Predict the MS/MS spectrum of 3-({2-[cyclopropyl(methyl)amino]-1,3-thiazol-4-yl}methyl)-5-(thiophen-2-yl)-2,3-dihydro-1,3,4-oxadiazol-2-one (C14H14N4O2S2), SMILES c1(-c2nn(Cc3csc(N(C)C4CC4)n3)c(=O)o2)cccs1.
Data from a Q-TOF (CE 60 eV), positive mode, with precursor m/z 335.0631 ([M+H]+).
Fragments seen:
86.0066 49 C3H4NS+
133.0764 47
139.0331 40 C6H7N2S+
140.0298 100
151.0331 74 C7H7N2S+
152.0326 76
166.0441 40
178.0438 54
Collision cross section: 176.2
